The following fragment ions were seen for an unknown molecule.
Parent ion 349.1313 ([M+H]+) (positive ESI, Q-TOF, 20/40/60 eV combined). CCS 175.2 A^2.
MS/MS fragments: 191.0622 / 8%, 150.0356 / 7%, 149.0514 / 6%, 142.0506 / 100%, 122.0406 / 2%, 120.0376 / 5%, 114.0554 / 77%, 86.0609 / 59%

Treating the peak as [M+H]+ leaves a neutral of 349.1313 - 1.0073 = 348.1240 Da.
Of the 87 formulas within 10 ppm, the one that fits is C16H17FN4O4 (+1.8 ppm, RDBE 10).
Major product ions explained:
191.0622 C10H8FN2O+, loss of C6H10N2O3
150.0356 C8H5FNO+, loss of C8H13N3O3
149.0514 C8H6FN2+, loss of C8H12N2O4
114.0554 C5H8NO2+, loss of C11H10FN3O2
86.0609 C4H8NO+, loss of C12H10FN3O3
Fragment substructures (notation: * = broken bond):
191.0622 *C(c1noc(C)n1)c1ccccc1F
150.0356 *C(=O)NC(*)c1ccccc1F
114.0554 *CN1CCOCC1=O
Which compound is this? N-[(2-fluorophenyl)(5-methyl-1,2,4-oxadiazol-3-yl)methyl]-2-(3-oxomorpholin-4-yl)acetamide, C16H17FN4O4, SMILES Cc1nc(C(NC(=O)CN2CCOCC2=O)c2ccccc2F)no1.
